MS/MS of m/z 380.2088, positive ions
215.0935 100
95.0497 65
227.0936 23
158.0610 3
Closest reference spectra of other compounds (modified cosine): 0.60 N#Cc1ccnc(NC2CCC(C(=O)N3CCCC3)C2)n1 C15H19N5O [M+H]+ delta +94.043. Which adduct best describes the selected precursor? [M+H]+. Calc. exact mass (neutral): 379.2008. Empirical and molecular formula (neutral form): C21H25N5O2. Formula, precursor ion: C21H26N5O2+. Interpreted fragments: 227.0936 C12H11N4O+; 215.0935 C11H11N4O+; 95.0497 C6H7O+. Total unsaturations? 12. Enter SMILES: c1(CN(Cc2ccc(C)o2)C(C)C)nnc2n(C)c(=O)c3cc(C)ccc3n12. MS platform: Bruker timsTOF Pro 2. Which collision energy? 40 eV. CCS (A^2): 191.2.
